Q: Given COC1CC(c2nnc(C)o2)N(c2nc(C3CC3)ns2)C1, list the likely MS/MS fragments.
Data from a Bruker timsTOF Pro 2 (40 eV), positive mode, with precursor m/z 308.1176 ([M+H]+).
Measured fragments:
[89.0061,11]|[98.0064,12]|[98.0610,3] "C5H8NO+"|[100.0221,6]|[125.0176,43] "C5H5N2S+"|[131.0283,4]|[157.0442,3]|[192.0599,100] "C9H10N3S+"|[224.0858,54] "C10H14N3OS+"|[308.1186,3] "C13H18N5O2S+"
